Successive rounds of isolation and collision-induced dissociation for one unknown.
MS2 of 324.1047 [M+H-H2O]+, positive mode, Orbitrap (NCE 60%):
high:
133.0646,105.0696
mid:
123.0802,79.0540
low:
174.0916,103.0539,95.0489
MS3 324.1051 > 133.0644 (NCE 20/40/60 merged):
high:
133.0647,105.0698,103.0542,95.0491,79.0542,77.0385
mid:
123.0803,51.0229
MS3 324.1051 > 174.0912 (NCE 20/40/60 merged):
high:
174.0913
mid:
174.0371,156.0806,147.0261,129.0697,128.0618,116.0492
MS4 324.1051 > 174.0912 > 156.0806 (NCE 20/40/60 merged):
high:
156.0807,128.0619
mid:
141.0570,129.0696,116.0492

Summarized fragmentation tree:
C19H18NO2S+ -(C10H9NOS)-> C9H9O+
C19H18NO2S+ -(C8H6OS)-> C11H12NO+ -(H2O)-> C11H10N+
- Molecular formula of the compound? C19H19NO3S
- Proposed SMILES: Cc1ccc(C(=O)NCC(O)c2cc(-c3ccco3)cs2)c(C)c1
